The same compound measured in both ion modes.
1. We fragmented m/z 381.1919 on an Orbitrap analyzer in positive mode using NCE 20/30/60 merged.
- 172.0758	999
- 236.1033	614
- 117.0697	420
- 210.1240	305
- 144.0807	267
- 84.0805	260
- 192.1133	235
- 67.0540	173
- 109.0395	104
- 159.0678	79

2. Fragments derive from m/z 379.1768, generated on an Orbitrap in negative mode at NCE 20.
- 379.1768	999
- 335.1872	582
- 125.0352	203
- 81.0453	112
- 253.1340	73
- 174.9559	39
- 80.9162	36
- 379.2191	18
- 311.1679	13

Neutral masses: 380.1846 from 381.1919 as [M+H]+, 380.1841 from 379.1768 as [M-H]-.
1. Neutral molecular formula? C21H24N4O3
2. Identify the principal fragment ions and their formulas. from the [M-H]- precursor, 335.1872 C20H23N4O-, 253.1340 C16H17N2O-, 125.0352 C5H5N2O2-, 81.0453 C4H5N2-
3. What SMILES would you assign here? Cc1cc(C)c2cc(C(=O)N3CCC(n4ncc(C(=O)O)c4C)CC3)[nH]c2c1
